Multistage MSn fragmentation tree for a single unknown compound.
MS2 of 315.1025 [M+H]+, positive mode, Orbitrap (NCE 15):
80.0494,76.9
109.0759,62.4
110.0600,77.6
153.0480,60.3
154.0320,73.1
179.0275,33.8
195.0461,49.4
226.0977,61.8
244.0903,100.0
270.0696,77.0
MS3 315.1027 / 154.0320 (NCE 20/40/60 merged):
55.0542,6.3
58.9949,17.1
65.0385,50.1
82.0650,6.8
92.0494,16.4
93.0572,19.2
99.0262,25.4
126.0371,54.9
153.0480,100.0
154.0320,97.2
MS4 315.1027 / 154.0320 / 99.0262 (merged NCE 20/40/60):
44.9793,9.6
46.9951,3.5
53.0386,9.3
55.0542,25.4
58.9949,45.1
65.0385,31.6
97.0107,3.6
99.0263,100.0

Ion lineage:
C14H15N6OS+, minus C7H7N5 gives C7H8NOS+, minus C2HNO gives C5H7S+
formula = C14H14N6OS
smiles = Cc1sc(-n2cnnn2)c(C(=O)NCc2ccccn2)c1C
